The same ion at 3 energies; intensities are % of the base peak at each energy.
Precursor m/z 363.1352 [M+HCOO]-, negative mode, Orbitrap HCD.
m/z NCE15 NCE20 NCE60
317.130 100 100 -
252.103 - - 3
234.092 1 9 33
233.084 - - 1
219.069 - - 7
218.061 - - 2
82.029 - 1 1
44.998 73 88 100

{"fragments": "317.130 C20H17N2O2-; 234.092 C16H12NO-", "formula": "C20H18N2O2", "smiles": "COc1cccc(-c2cc(C(=O)NC3CC3)c3ccccc3n2)c1"}
